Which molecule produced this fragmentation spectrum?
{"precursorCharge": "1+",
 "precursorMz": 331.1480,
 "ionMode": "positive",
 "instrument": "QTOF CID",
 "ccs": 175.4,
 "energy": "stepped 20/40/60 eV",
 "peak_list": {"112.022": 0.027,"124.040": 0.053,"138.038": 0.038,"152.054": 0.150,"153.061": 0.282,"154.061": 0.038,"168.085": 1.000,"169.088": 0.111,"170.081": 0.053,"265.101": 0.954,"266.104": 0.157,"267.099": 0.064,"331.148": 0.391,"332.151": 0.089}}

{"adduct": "[M+H]+", "precursor_ion": "C18H23N2O2S+", "formula": "C18H22N2O2S", "groups": "imide; thiazole", "smiles": "CC(c1nc(C(C)(C)C)cs1)N1C(=O)C2C3C=CC(C3)C2C1=O"}
